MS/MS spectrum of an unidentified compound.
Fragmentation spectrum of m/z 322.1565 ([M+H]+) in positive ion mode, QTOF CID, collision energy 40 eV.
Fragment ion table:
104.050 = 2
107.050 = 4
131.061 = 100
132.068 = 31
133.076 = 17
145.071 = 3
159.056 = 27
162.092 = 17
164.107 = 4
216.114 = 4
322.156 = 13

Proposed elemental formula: C19H19N3O2
SMILES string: CC1COc2ccccc2CN1C(=O)Cc1c[nH]c2ncccc12
